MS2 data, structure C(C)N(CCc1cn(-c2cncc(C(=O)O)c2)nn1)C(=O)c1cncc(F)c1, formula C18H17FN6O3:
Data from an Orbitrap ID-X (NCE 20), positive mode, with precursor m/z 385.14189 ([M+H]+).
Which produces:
112.07558   97 / 124.01918   498 C6H3FNO+ / 169.07724   47 C8H10FN2O+ / 181.07715   48 C9H10FN2O+ / 188.11822   66 / 189.06582   366 / 191.09787   82 / 206.12877   69 / 209.10852   107 / 216.11315   172 / 219.09285   39 / 244.05159   999 / 357.13513   29 / 385.14127   49 C18H18FN6O3+
